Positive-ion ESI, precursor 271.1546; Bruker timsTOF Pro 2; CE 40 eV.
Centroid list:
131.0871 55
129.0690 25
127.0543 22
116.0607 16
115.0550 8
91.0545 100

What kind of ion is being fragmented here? [M+H]+
Fragment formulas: 131.0871 C10H11+; 129.0690 C10H9+; 91.0545 C7H7+
Composition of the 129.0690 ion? C10H9+
Which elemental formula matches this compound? C15H18N4O
Proposed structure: O=C(CCc1nnc[nH]1)NC(c1ccccc1)C1CC1
